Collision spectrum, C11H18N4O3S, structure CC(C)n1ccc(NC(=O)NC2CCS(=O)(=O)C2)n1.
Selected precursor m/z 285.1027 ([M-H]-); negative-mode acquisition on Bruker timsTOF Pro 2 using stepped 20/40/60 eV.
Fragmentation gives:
**big peaks, >30%** 78.986, 81.034, 96.045, 124.087, 160.007
**mid-size peaks, 5-30%** 63.963, 285.103
Collision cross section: 173.2
